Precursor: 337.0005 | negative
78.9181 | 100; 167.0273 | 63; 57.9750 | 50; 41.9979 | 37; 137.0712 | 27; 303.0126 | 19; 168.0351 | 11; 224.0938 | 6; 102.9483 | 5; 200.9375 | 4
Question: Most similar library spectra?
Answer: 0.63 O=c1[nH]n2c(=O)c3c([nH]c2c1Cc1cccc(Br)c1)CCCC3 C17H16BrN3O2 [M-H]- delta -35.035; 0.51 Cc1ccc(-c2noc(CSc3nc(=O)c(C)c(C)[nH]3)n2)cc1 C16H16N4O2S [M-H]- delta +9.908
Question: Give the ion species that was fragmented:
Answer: [M-H]-
Question: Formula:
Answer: C14H15BrN2OS
Question: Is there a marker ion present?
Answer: 78.9181 = bromide, 41.9979 = cyanate
Question: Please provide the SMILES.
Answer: CCc1c(C)[nH]c(SCc2ccc(Br)cc2)nc1=O
Question: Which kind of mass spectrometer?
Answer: Orbitrap ID-X
Question: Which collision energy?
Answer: 60% (normalized)
